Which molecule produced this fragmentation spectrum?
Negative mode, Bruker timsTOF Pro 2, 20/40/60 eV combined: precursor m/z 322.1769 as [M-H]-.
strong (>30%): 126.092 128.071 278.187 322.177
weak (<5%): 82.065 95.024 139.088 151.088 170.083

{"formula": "C16H25N3O4", "smiles": "CC(C)(C)c1noc(CCCC(=O)N2CCCC2CC(=O)O)n1"}
